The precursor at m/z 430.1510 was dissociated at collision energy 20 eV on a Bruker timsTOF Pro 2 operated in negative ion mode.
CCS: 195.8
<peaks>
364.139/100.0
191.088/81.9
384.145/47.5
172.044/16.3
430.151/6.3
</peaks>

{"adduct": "[M+HCOO]-", "formula": "C19H25F2NO3S", "fragments": "384.145 C19H24F2NO3S-, 364.139 C19H23FNO3S-, 172.044 C7H10NO2S-", "neutral_losses": "CH2O2 (formic acid from the adduct) to 384.145", "rdbe": "7", "groups": "amide, sulfone, benzene ring, aryl fluoride", "smiles": "O=C(CC1CCCS(=O)(=O)C1)NC1(c2ccc(F)cc2F)CCCCC1", "name": "N-[1-(2,4-difluorophenyl)cyclohexyl]-2-(1,1-dioxo-1lambda6-thian-3-yl)acetamide"}
